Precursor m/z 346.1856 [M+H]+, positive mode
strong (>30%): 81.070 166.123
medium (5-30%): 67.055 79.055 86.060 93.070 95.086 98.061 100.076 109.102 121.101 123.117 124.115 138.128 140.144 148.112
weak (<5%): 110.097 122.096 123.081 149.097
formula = C15H22F3N5O
fragments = 166.123 C10H16NO+, 140.144 C9H18N+, 123.117 C9H15+, 95.086 C7H11+, 81.070 C6H9+
rdbe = 6
smiles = CC(NC(=O)N1CCC(C2CCCC2)C1)c1nnc(C(F)(F)F)[nH]1
instrument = Bruker timsTOF Pro 2
collision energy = 40 eV
ccs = 183.4
